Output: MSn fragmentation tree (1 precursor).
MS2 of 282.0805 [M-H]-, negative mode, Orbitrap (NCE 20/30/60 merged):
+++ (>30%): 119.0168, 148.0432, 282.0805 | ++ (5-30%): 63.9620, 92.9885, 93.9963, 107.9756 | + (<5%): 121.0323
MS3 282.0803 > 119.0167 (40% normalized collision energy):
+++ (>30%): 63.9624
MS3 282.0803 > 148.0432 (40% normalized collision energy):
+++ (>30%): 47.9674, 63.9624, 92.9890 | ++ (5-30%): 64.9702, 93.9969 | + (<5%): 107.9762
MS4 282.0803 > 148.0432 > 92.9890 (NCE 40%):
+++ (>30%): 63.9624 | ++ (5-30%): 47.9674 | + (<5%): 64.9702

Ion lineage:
C13H16NO4S- -(C9H9NO2)-> C4H7O2S-
C13H16NO4S- -(C8H6O2)-> C5H10NO2S- -(C4H7)-> CH3NO2S-
Formula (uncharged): C13H17NO4S. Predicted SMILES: CN(Cc1ccc(C(=O)O)cc1)S(=O)(=O)CC1CC1.
